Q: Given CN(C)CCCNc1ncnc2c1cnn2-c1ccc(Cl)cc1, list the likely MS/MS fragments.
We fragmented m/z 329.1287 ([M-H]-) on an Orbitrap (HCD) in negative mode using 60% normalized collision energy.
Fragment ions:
256.0393 | 100.0
242.0237 | 95.2
65.0141 | 61.0
244.0392 | 60.7
175.0064 | 59.7
64.0063 | 29.1
151.0065 | 24.6
329.1295 | 16.0
92.0249 | 13.7
90.0098 | 13.2
227.0139 | 13.0
243.0326 | 12.6
